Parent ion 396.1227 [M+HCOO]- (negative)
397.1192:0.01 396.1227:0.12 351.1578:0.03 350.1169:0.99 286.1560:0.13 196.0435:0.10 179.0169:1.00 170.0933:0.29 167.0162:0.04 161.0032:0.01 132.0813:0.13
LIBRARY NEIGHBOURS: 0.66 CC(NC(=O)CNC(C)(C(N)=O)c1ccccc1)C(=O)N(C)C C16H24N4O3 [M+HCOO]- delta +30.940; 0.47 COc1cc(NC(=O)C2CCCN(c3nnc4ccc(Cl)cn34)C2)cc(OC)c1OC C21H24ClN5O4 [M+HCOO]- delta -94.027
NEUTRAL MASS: 351.1253
FORMULA: C16H21N3O4S
FRAGMENTS: 350.1169 C16H20N3O4S-; 179.0169 C9H7O2S-; 170.0933 C7H12N3O2-
GROUPS: lactam, sulfone, urea, benzene ring
NAME: 3-[(1,1-dioxo-2,3-dihydro-1lambda6-benzothiophen-3-yl)methyl]-1-(1-methyl-2-oxopiperidin-3-yl)urea
SMILES: CN1CCCC(NC(=O)NCC2CS(=O)(=O)c3ccccc32)C1=O
INSTRUMENT: Bruker timsTOF Pro 2
COLLISION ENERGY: 20 eV
CCS: 202.7
